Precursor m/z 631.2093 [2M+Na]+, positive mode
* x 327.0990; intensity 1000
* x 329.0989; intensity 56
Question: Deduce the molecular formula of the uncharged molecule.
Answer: C12H20N2O5S
Question: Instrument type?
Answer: Bruker timsTOF Pro 2
Question: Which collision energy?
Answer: 40 eV
Question: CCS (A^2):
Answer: 225.2
